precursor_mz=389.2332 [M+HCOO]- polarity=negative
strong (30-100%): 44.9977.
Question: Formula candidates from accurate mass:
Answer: C22H32O3 (-0.4 ppm), C16H33N4O2P (+2.6 ppm), C19H33FO4 (-3.7 ppm); 9 CHNOPSFCl formulas within 5 ppm
Question: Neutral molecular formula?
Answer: C22H32O3
Question: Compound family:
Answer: Lipids and lipid-like molecules > Steroids and steroid derivatives > Pregnane steroids
Question: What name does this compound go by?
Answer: medrysone
Question: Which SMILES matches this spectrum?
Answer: CC(=O)C1CCC2C3CC(C)C4=CC(=O)CCC4(C)C3C(O)CC12C
Question: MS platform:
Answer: Orbitrap ID-X
Question: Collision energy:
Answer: NCE 20
